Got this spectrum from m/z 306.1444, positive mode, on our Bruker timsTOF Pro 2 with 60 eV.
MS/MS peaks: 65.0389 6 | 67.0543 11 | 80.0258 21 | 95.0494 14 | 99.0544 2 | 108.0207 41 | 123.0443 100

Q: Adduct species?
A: [M+H]+
Q: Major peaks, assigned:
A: 123.0443 C7H7O2+, 95.0494 C6H7O+, 67.0543 C5H7+
Q: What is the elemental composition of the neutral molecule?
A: C15H19N3O4
Q: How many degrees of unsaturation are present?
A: 8
Q: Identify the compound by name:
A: 2-ethyl-N-[(3S,4S)-4-[(1-methyl-1H-pyrazol-4-yl)oxy]oxolan-3-yl]furan-3-carboxamide
Q: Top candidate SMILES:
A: O1CC(NC(=O)c2ccoc2CC)C(Oc2cnn(C)c2)C1
